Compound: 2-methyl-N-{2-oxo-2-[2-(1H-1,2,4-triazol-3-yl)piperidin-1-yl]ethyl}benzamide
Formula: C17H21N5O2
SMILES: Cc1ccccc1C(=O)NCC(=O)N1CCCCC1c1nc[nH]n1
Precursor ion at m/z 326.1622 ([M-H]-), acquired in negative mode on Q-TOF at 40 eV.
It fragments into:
99.019		2 [C3H3N2O2-]
107.049		3 [C7H7O-]
118.041		4 [C6H4N3-]
130.066		3 [C9H8N-]
134.073		16 [C7H8N3-]
151.099		100 [C7H11N4-]
174.056		11 [C10H8NO2-]
191.083		17 [C10H11N2O2-]
